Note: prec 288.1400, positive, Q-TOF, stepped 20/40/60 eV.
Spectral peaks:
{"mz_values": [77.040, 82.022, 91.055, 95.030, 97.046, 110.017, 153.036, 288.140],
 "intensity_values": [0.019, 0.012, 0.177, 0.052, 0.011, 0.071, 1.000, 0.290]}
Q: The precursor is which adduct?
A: [M+H]+
Q: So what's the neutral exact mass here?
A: 287.1322
Q: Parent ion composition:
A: C17H19FNO2+
Q: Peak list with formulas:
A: 153.036 C8H6FO2+, 110.017 C6H3FO+, 95.030 C6H4F+
Q: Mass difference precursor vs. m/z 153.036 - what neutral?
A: C9H13N
Q: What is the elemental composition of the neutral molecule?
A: C17H18FNO2
Q: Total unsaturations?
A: 9
Q: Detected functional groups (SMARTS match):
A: amide; methoxy; benzene ring; aryl fluoride
Q: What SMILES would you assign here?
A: COc1ccc(C(=O)NCCCc2ccccc2)c(F)c1
